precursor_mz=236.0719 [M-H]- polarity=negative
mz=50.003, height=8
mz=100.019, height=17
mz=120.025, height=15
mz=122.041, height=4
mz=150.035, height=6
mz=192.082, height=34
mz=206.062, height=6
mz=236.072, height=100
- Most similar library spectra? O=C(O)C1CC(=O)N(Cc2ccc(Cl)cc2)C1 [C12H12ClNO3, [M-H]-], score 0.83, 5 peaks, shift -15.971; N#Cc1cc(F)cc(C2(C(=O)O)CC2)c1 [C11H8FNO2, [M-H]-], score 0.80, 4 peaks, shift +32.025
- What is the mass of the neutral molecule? 237.0801
- What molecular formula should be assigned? C12H12FNO3
- Formula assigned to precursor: C12H11FNO3-
- Give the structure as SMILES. O=C(O)C1CC(=O)N(Cc2ccccc2F)C1
- Instrument: Orbitrap ID-X, MSn scans merged into one pseudo-MS2
- Energy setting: merged NCE 20/30/40/60
